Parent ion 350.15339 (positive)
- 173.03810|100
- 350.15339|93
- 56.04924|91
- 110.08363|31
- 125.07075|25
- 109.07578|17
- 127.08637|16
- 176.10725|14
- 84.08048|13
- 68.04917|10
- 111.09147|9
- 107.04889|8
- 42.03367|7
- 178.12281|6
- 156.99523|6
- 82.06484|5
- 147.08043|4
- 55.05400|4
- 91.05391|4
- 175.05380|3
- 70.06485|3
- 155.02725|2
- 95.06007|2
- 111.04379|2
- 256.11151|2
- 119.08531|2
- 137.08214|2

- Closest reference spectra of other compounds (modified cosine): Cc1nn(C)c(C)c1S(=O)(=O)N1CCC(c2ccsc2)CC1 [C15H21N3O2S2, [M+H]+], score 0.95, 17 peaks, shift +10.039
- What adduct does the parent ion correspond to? [M+H]+
- Which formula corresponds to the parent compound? C17H23N3O3S
- Rings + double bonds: 8
- Top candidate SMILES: C1CC(c2ccc(O)cc2)CCN1S(=O)(=O)c1c(C)nn(C)c1C
- Instrument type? Orbitrap ID-X
- Energy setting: merged NCE 20/45/60
